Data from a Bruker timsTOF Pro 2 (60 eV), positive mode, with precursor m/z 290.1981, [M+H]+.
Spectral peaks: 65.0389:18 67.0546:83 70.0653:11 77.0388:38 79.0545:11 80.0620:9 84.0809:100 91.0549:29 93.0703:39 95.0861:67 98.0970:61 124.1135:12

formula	C15H23N5O
smiles	NC(=O)c1ncn(C2CCCN(CC3CC=CCC3)C2)n1
